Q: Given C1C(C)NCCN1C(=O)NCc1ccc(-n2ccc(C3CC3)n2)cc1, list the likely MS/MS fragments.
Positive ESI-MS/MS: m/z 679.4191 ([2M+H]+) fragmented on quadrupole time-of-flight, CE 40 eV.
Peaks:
[
	m/z = 101.108; h = 100
	m/z = 197.109; h = 47
	m/z = 212.095; h = 17
]
Collision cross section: 248.3
